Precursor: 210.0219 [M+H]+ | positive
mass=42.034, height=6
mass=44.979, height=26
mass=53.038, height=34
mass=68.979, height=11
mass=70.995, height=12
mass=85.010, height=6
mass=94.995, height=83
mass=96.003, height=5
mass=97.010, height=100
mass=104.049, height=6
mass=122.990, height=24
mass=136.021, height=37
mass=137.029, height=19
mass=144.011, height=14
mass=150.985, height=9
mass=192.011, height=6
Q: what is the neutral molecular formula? C9H7NO3S. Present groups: carboxylic acid, furan, thiazole. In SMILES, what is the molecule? Cc1nc(-c2cc(C(=O)O)co2)cs1. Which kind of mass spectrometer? Orbitrap ID-X. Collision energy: NCE 60%.
